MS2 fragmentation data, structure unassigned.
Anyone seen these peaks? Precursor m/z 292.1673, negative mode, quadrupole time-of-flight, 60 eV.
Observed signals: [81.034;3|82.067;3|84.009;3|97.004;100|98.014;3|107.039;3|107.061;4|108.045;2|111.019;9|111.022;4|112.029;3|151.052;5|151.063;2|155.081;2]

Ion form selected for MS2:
[M-H]-
If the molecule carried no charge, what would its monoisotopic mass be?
293.1739
Calculated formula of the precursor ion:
C15H22N3O3-
Fragmentation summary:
151.052 C7H7N2O2-; 111.019 C4H3N2O2-; 107.061 C6H7N2-; 107.039 C6H5NO-; 98.014 C3H2N2O2-; 97.004 C3HN2O2-; 84.009 C3H2NO2-; 81.034 C5H5O-
The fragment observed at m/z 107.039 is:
C6H5NO-
Loss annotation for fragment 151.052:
C8H15NO
Chemical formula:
C15H23N3O3
What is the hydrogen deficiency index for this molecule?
6
Substructures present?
imide, urea
Output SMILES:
CCC(C)C1NC(=O)N(CC(C)c2c(C)noc2C)C1=O
